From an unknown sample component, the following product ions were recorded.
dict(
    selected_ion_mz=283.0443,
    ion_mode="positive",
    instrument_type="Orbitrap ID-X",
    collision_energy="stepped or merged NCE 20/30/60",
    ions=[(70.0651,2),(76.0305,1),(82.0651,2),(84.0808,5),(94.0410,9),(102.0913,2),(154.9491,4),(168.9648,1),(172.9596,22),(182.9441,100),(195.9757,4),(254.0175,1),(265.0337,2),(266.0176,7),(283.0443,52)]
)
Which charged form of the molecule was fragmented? [M+H]+. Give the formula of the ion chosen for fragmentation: C12H16BrN2O+. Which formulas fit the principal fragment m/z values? 266.0176 C12H13BrNO+; 182.9441 C7H4BrO+; 94.0410 C6H6O+. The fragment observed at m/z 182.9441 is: C7H4BrO+. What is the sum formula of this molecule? C12H15BrN2O. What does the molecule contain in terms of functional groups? amide, primary amine, benzene ring, pyrrolidine, aryl bromide. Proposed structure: NCC1CCN(C(=O)c2ccc(Br)cc2)C1.
